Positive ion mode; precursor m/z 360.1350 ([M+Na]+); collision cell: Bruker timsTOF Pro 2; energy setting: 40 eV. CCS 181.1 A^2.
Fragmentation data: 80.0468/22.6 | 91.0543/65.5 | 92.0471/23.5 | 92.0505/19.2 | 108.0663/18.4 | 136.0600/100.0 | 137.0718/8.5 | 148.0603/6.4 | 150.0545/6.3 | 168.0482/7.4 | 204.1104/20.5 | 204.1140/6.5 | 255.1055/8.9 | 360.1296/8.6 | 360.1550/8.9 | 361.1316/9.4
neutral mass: 337.1460
formula: C16H23N3O3S
name: 1-(1-phenylmethanesulfonylpyrrolidine-2-carbonyl)piperazine
smiles: O=S(=O)(Cc1ccccc1)N1CCCC1C(=O)N1CCNCC1
